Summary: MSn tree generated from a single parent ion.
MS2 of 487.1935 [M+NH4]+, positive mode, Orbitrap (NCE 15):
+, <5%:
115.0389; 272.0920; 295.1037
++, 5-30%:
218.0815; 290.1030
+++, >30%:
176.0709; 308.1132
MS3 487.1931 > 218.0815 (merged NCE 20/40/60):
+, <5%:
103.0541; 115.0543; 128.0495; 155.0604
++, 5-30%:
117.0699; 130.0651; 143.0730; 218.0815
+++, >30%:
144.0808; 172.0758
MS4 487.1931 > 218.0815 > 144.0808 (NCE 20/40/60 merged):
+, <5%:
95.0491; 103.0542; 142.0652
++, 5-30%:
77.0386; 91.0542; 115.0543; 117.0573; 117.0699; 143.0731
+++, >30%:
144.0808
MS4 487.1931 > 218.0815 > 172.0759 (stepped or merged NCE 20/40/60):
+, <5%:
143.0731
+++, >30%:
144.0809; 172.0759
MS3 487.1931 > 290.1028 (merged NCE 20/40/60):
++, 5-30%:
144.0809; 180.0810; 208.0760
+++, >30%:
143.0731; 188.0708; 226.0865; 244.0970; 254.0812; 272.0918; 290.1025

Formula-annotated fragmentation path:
C21H31N2O11+ -(C9H19NO8)-> C12H12NO3+ -(C2H2O3)-> C10H10N+
C21H31N2O11+ -(C9H19NO8)-> C12H12NO3+ -(CH2O2)-> C11H10NO+
C21H31N2O11+ -(C6H15NO6)-> C15H16NO5+
{"formula": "C21H27NO11", "class": "Indoles and derivatives / Indolyl carboxylic acids and derivatives", "smiles": "O=C(O)Cc1cn(C2OCC(O)C(O)C2OC2OC(CO)C(O)C(O)C2O)c2ccccc12"}
